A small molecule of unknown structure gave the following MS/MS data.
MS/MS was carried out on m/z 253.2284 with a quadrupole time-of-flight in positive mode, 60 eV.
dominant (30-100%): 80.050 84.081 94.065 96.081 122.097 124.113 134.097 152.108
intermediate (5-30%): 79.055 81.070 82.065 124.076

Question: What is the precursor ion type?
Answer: [M+H]+
Question: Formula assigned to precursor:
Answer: C15H29N2O+
Question: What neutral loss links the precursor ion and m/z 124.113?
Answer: C7H15NO
Question: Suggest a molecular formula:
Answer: C15H28N2O
Question: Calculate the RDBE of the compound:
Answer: 3
Question: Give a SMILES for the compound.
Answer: CC(NC(=O)C1CC2CCCCN2C1)C(C)(C)C
